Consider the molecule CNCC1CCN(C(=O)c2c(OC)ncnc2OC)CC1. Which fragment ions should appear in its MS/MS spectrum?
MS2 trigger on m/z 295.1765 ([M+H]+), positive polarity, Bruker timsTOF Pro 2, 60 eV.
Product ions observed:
intense [over 30%] at m/z 98.0972 [C6H12N+], 167.0458 [C7H7N2O3+].
moderate [5 to 30%] at m/z 68.9977, 82.0297 [C4H4NO+], 117.0596, 123.0202 [C5H3N2O2+], 124.0272 [C5H4N2O2+], 153.0310 [C6H5N2O3+].
